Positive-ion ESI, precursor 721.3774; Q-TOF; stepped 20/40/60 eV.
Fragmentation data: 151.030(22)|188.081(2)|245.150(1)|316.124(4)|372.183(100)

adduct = [2M+Na]+
formula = C17H27N5OS
smiles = CN(Cc1nccs1)C(=O)Nc1cc(C(C)(C)C)nn1C(C)(C)C
